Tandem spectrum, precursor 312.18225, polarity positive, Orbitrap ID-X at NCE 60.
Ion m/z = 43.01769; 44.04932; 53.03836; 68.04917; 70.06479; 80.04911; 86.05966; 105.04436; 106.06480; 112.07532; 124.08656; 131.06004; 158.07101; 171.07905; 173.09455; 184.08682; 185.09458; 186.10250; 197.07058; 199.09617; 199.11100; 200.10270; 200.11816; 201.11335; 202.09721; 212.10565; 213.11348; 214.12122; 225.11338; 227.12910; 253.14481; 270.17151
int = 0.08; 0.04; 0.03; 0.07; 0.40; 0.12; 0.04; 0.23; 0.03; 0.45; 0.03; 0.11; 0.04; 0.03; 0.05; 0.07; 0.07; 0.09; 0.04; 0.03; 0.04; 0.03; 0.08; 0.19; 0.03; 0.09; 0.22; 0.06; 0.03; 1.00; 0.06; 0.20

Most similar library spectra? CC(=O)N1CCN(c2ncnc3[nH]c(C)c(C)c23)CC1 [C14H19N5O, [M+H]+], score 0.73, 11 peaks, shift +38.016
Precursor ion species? [M+H]+
Write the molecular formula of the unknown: C17H21N5O
Degree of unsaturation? 10
Structure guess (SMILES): CCc1cc(N2CCN(C(C)=O)CC2)nc(-c2ccncc2)n1
